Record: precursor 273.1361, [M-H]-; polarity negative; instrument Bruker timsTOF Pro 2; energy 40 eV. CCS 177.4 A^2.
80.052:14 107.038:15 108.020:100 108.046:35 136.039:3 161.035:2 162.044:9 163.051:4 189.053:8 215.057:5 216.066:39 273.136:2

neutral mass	274.1430
formula	C14H18N4O2
smiles	Cc1cc(C(=O)Nc2cnn(C(C)(C)C)c2)cc(O)n1
